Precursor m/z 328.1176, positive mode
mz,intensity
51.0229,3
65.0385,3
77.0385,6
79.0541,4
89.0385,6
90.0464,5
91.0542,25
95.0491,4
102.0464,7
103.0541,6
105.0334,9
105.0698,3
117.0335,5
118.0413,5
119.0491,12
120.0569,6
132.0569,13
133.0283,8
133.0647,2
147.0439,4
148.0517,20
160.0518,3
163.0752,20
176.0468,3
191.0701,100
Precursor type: [M+H]+
Neutral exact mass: 327.1107
Candidate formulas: C10H21N3O7S (+0.9 ppm), C18H17NO5 (-1.1 ppm), C13H26ClNO2S2 (+3.0 ppm), C11H14FN7O4 (+3.6 ppm); 26 CHNOPSFCl formulas within 5 ppm
Assigned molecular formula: C18H17NO5
What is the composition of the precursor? C18H18NO5+
Major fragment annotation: 191.0701 C11H11O3+, 163.0752 C10H11O2+, 148.0517 C9H8O2+, 133.0283 C8H5O2+, 132.0569 C9H8O+, 119.0491 C8H7O+, 105.0334 C7H5O+, 91.0542 C7H7+
RDB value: 11
What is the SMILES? COc1ccc(C=CC(=O)Nc2ccccc2C(=O)O)cc1OC
Exam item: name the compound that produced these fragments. tranilast
MS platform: Orbitrap ID-X, MSn scans merged into one pseudo-MS2
Which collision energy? merged NCE 15/20/40/60
